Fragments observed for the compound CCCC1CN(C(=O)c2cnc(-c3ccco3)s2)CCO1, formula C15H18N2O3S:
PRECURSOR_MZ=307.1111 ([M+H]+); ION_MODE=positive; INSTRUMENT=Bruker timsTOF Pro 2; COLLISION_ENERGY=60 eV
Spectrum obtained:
strong (>30%): 110.990 122.006 124.022 150.001
medium (5-30%): 70.029 80.050 82.995 94.029 94.995 104.050 106.028 123.014 123.998 136.022 152.017 165.024
Ion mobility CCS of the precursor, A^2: 175.2
